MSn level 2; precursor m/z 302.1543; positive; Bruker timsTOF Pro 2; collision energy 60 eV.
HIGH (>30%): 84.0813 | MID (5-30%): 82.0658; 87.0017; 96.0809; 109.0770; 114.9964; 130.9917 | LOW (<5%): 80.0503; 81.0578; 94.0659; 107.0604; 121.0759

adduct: [M+H]+
formula: C13H23N3O3S
name: 2,2,6-trimethyl-4-{[1-(propan-2-yl)-1H-imidazol-4-yl]sulfonyl}morpholine
smiles: CC1CN(S(=O)(=O)c2cn(C(C)C)cn2)CC(C)(C)O1
